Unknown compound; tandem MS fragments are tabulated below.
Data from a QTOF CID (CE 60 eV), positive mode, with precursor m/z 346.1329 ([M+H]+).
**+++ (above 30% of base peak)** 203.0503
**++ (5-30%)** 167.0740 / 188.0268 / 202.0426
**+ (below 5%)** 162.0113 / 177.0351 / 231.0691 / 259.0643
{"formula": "C18H20ClN3O2", "smiles": "CCN(C)C(=O)CNC(=O)c1cc(C2CC2)nc2ccc(Cl)cc12"}
